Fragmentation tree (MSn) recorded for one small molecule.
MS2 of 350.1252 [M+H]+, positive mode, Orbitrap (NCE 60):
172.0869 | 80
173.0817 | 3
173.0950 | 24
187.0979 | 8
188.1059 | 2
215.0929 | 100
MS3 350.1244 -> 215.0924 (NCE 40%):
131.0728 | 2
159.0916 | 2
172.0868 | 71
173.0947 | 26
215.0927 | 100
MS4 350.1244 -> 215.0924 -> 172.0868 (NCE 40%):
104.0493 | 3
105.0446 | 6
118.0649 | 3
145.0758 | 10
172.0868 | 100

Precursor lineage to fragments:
C18H16N5O3+ -(C7H5NO2)-> C11H11N4O+ -(CHNO)-> C10H10N3+
FORMULA	C18H15N5O3
SMILES	Cn1nc(-c2ccncc2)cc1CNC(=O)c1cc(-c2ccco2)on1
